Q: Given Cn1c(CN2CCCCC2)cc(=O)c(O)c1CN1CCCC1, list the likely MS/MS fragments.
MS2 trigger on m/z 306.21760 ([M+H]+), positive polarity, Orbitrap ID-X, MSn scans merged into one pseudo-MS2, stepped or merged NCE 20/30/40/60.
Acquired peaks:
large: 98.09627 [C6H12N+] / 235.14400 [C13H19N2O2+]. medium: 55.05418 [C4H7+] / 70.06500 [C4H8N+] / 96.08062 [C6H10N+] / 110.05992 [C6H8NO+] / 138.05489 [C7H8NO2+] / 150.05486 [C8H8NO2+] / 152.07048 [C8H10NO2+]. small: 72.08048 [C4H10N+] / 84.08064 [C5H10N+] / 306.21783 [C17H28N3O2+].
